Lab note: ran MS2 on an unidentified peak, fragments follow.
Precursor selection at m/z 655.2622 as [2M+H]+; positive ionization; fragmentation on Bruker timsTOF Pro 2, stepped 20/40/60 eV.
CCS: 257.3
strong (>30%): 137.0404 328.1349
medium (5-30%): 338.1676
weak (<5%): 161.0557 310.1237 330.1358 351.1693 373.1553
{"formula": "C19H18FNO3", "smiles": "Cc1c(F)cccc1C(=O)N1CC(C(=O)O)C(c2ccccc2)C1", "name": "rac-(3R,4R)-1-(3-fluoro-2-methylbenzoyl)-4-phenylpyrrolidine-3-carboxylic acid"}
